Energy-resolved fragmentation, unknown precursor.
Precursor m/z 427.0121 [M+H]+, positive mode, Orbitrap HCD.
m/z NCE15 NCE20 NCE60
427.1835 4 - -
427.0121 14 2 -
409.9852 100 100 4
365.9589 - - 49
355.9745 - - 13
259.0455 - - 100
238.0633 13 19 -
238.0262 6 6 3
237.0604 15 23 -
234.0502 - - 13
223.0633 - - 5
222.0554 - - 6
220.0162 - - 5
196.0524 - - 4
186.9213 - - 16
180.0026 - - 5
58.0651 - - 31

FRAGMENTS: 409.9852 C20H13BrNO2S+, 365.9589 C18H9BrNOS+, 355.9745 C17H11BrNOS+, 234.0502 C16H10S+, 186.9213 C6H4BrS+
FORMULA: C20H15BrN2O2S
NAME: MCL-1/BCL-2-IN-2
SMILES: NCCN1C(=O)c2cccc3c(Sc4ccc(Br)cc4)ccc(c23)C1=O
